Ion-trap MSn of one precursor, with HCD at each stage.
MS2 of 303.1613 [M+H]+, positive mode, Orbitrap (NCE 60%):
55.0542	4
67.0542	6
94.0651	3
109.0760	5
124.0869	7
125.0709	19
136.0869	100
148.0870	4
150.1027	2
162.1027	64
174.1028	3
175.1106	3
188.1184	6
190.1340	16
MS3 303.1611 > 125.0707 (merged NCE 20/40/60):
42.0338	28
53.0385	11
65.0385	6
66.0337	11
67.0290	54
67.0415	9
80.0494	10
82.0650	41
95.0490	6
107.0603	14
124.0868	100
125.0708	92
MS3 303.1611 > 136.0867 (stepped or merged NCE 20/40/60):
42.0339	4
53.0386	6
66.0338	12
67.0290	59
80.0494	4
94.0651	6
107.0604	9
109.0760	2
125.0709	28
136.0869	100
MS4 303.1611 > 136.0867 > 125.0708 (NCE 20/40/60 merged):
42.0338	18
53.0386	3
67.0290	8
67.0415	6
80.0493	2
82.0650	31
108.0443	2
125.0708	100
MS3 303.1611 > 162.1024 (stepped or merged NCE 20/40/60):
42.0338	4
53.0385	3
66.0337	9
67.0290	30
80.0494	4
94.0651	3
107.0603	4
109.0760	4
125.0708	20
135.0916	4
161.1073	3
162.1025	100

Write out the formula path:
C16H20FN4O+ -(C9H10FNO)-> C7H10N3+
C16H20FN4O+ -(C7H8FNO)-> C9H12N3+
1. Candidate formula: C16H19FN4O
2. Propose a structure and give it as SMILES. c1(C)cc(C)nc(N2CCC(COc3ccc(F)cn3)C2)n1
3. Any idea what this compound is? 2-(3-{[(5-fluoropyridin-2-yl)oxy]methyl}pyrrolidin-1-yl)-4,6-dimethylpyrimidine
